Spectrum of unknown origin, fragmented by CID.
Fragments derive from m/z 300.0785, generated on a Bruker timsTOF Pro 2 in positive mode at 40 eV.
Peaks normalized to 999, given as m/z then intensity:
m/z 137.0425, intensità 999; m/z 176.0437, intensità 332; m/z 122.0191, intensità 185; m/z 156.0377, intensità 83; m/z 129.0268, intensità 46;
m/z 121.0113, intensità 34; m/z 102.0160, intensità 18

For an [M+H]+ ion, the uncharged species has mass 300.0785 - 1.0073 = 299.0712 Da.
formula_candidates=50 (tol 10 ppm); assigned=C13H12F3N3S; error=+2.7 ppm; rdbe=8
Can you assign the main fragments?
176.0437 C6H5F3N3+, loss of C7H8S
156.0377 C6H4F2N3+, loss of C7H9FS
137.0425 C8H9S+, loss of C5H4F3N3
129.0268 C5H3F2N2+, loss of C8H10FNS
121.0113 C7H5S+, loss of C6H8F3N3
Substructure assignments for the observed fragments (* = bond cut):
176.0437 *CNc1nccc(C(F)(F)F)n1
137.0425 *Cc1ccc(SC)cc1
121.0113 *c1ccc(SC)cc1
Identified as FC(F)(F)c1ccnc(NCc2ccc(SC)cc2)n1 (molecular formula C13H12F3N3S).
